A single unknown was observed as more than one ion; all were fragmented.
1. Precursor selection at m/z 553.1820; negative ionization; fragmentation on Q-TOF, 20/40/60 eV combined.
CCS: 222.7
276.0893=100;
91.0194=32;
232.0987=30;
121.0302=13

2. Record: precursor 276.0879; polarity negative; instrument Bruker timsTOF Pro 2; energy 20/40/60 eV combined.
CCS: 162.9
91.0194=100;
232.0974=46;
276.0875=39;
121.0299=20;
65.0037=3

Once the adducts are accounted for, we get 277.0946 from 553.1820 as [2M-H]-, 277.0952 from 276.0879 as [M-H]-.
1. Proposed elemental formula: C14H15NO5
2. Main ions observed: from the [2M-H]- precursor, 276.0893 C14H14NO5-, 232.0987 C13H14NO3-, 121.0302 C7H5O2-, 91.0194 C6H3O-
3. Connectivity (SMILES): C1CCN(C(=O)c2cccc3c2OCO3)CC1C(=O)O
4. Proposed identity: 1-(1,3-dioxaindane-4-carbonyl)piperidine-3-carboxylic acid
